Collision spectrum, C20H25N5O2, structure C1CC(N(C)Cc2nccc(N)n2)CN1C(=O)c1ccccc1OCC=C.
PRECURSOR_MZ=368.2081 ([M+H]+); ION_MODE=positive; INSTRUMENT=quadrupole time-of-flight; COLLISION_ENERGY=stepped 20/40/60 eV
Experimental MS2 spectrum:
n	Ion m/z	relative abundance	ion
1	105.0705	166	C8H9+
2	109.0641	307	C7H9O+
3	115.0549	83	C9H7+
4	121.0290	66	C7H5O2+
5	133.0289	190	C8H5O2+
6	133.0654	106	C9H9O+
7	139.0981	113	C6H11N4+
8	161.0606	263	C10H9O2+
9	208.1562	179	C10H18N5+
10	230.1181	80	C14H16NO2+
11	234.1357	119	C11H16N5O+
12	368.2091	1000	C20H26N5O2+
CCS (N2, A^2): 183.1
